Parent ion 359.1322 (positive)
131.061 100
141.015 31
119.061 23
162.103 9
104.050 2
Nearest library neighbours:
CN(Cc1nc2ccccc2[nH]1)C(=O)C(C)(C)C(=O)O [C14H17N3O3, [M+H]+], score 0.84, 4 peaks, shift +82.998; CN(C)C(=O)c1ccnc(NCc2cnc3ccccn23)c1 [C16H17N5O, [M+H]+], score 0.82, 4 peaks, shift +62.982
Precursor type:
[M+H]+
Candidate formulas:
C15H25F3O2S2 (+0.3 ppm), C12H21ClF6N2O (+0.7 ppm), C18H16F2N4O2 (+2.2 ppm), C12H18N6O7 (+3.4 ppm), C16H26Cl2F2O2 (-8.0 ppm); 92 CHNOPSFCl formulas within 10 ppm
Candidate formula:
C18H16F2N4O2
Q: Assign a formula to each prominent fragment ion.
162.103 C9H12N3+, 141.015 C7H3F2O+, 131.061 C8H7N2+, 119.061 C7H7N2+
Can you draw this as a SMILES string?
CN(Cc1nc2ccccc2[nH]1)C(=O)CNC(=O)c1cc(F)cc(F)c1
Which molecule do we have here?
N-[(1H-1,3-benzodiazol-2-yl)methyl]-2-[(3,5-difluorophenyl)formamido]-N-methylacetamide
Instrument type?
Bruker timsTOF Pro 2
CE:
40 eV
Collision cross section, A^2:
181.1
